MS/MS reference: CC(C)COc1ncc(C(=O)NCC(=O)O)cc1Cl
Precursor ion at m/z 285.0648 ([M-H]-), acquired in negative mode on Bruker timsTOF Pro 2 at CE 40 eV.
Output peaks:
93.0226: 4
126.9833: 3 = C5H2ClNO-
127.9911: 100 = C5H3ClNO-
131.0247: 10 = C7H3N2O-
148.0283: 11 = C7H4N2O2-
149.0360: 13 = C7H5N2O2-
162.0436: 11 = C8H6N2O2-
182.9970: 3 = C7H4ClN2O2-
